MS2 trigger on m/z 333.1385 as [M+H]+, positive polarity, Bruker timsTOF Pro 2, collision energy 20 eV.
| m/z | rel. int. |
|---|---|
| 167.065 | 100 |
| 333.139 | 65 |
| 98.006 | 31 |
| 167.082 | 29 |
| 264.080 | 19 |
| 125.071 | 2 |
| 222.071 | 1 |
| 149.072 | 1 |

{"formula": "C16H20N4O2S", "name": "N-{[4-({1-[(1,3-thiazol-5-yl)methyl]pyrrolidin-3-yl}oxy)pyridin-2-yl]methyl}acetamide", "smiles": "CC(=O)NCc1cc(OC2CCN(Cc3cncs3)C2)ccn1"}
